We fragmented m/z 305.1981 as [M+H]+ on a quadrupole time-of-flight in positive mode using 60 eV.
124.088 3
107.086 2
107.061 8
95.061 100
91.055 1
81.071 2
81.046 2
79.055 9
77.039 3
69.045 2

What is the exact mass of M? 304.1899. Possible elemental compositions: C13H25FN4O3 (-0.8 ppm), C14H29N2O3P (-2.5 ppm), C16H24N4O2 (+3.0 ppm), C9H21FN10O (+8.0 ppm); 13 CHNOPSFCl formulas within 10 ppm. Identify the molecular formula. C16H24N4O2. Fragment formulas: 107.061 C6H7N2+; 95.061 C5H7N2+; 79.055 C6H7+. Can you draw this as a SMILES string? O=C(CCC1CCCC1)NCC(=O)N1CC(c2ncc[nH]2)C1.
